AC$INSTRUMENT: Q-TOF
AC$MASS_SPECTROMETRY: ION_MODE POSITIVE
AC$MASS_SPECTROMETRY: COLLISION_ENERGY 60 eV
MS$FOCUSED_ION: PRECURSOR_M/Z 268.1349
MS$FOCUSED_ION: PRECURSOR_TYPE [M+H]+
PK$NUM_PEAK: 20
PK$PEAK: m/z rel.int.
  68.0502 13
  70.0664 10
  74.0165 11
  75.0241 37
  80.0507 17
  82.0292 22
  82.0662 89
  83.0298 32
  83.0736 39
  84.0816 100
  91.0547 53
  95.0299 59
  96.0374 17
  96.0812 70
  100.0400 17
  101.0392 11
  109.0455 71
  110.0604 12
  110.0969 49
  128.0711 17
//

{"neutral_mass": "267.1271", "precursor_ion": "C14H19FNO3+", "fragments": "110.0969 C7H12N+; 109.0455 C7H6F+; 96.0812 C6H10N+; 95.0299 C6H4F+; 91.0547 C7H7+; 84.0816 C5H10N+; 83.0736 C5H9N+; 82.0662 C5H8N+", "diagnostic_ions": "109.0455 = fluorobenzyl, 84.0816 = tetrahydropyridinium (piperidine type)", "formula": "C14H18FNO3", "rdbe": "6", "groups": "carboxylic acid, tertiary amine, benzene ring, piperidine, aryl fluoride", "smiles": "O=C(O)C1CCCN(CCOc2ccccc2F)C1"}
